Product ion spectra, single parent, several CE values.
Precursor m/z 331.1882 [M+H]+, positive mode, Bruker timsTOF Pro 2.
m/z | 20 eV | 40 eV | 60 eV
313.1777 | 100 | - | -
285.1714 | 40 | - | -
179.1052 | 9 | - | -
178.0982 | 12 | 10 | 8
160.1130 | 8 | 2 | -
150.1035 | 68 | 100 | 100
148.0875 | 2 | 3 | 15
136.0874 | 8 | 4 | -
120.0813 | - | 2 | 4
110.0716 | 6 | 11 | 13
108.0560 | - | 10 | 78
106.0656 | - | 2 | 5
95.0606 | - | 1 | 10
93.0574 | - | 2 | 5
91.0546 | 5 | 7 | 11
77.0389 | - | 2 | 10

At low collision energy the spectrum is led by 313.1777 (C16H21N6O+); at high energy, 150.1035 (C8H12N3+) takes over.
- Formula: C16H22N6O2
- Structure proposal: Cn1cc(N2CCCC(n3cc(CC(O)C4CC4)nn3)C2=O)cn1
